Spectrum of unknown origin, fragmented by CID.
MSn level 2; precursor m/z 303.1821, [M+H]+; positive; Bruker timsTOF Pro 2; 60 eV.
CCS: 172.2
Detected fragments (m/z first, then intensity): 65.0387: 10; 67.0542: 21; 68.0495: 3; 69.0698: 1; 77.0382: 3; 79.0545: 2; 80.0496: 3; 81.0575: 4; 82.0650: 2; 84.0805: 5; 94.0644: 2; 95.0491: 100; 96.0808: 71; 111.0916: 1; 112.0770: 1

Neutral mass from [M+H]+: 303.1821 - 1.0073 = 302.1748 Da.
Accurate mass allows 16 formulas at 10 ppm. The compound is C16H22N4O2 (+1.8 ppm, 8 rings plus double bonds).
Fragment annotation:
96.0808 C6H10N+, loss of C10H13N3O2
95.0491 C6H7O+, loss of C10H16N4O
84.0805 C5H10N+, loss of C11H13N3O2
81.0575 C5H7N+, loss of C11H16N3O2
80.0496 C5H6N+, loss of C11H17N3O2
77.0382 C6H5+, loss of C10H18N4O2
67.0542 C5H7+, loss of C11H16N4O2
65.0387 C5H5+, loss of C11H18N4O2
Give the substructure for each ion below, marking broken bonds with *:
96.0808 *CC1CCCN1C*
95.0491 *C(C)c1ccco1
Identification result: N-[1-(furan-2-yl)ethyl]-2-{2-[(1H-pyrazol-1-yl)methyl]pyrrolidin-1-yl}acetamide (C16H22N4O2) with SMILES CC(NC(=O)CN1CCCC1Cn1cccn1)c1ccco1.
